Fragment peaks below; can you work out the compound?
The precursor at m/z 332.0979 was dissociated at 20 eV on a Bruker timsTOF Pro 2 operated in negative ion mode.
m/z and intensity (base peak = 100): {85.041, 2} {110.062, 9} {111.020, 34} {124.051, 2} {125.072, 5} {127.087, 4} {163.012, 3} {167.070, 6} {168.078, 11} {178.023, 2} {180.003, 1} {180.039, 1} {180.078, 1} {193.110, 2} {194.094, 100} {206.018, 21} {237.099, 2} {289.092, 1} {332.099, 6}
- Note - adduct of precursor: [M-H]-
- exact_mass_neutral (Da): 333.1049
- Precursor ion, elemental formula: C12H13F3N5O3-
- MS2 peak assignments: 206.018 C6H3F3N3O2-; 194.094 C9H12N3O2-; 168.078 C7H10N3O2-; 111.020 C4H3N2O2-; 110.062 C6H8NO-
- What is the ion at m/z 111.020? C4H3N2O2-
- Neutral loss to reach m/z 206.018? C6H10N2O
- Top-ranked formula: C12H14F3N5O3
- RDB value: 7
- Which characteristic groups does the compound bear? urea; trifluoromethyl
- In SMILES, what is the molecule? CC(C)c1cc(NC(=O)NC(C)c2nc(C(F)(F)F)no2)no1
- Identify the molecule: 3-[5-(propan-2-yl)-1,2-oxazol-3-yl]-1-{1-[3-(trifluoromethyl)-1,2,4-oxadiazol-5-yl]ethyl}urea
